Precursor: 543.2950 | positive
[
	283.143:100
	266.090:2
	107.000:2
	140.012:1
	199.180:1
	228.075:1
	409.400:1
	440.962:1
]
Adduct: [2M+Na]+
Formula: C15H20N2O2
Smiles: O=C(NC1CC1c1ccccc1)N(CCO)C1CC1
Instrument: Bruker timsTOF Pro 2
Collision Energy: 60 eV
Ccs: 225.9
